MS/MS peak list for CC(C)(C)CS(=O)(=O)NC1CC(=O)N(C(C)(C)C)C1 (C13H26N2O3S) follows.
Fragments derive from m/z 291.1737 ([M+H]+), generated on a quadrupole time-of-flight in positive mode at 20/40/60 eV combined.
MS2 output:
#m/z	INTENSITY	label
84.045	10.4	C4H6NO+
101.072	28.8	C4H9N2O+
235.112	100.0	C9H19N2O3S+
291.175	14.3	C13H27N2O3S+
